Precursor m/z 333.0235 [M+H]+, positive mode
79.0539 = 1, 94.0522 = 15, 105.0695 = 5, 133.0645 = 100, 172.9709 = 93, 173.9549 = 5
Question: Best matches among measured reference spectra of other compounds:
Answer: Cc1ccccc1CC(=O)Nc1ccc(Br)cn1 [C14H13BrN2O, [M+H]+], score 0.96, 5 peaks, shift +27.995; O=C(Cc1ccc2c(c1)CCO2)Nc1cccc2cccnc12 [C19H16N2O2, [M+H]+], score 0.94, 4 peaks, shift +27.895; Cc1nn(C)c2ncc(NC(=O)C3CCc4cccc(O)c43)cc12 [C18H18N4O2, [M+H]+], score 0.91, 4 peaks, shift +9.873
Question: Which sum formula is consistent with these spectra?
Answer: C15H13BrN2O2
Question: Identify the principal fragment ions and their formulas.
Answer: 172.9709 C5H6BrN2+, 133.0645 C9H9O+, 105.0695 C8H9+, 94.0522 C5H6N2+
Question: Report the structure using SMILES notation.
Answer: O=C(Cc1ccc2c(c1)CCO2)Nc1ccc(Br)cn1
Question: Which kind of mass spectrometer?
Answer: Orbitrap ID-X
Question: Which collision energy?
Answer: NCE 60%
